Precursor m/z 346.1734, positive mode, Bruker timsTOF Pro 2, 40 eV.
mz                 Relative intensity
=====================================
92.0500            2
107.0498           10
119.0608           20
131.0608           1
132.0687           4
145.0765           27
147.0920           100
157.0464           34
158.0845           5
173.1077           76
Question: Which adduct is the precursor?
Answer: [M+H]+
Question: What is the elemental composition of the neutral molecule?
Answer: C19H21F2N3O
Question: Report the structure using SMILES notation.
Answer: CCn1c(C(C)NCc2ccc(OC(F)F)cc2)nc2ccccc21
